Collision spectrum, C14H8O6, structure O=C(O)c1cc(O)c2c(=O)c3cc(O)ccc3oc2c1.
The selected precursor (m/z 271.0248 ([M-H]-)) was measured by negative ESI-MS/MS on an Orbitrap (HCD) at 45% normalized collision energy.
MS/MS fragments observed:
**> 30 %** 227.034
**5–30 %** 91.019; 135.009; 143.050; 155.050; 171.045; 183.045; 199.040
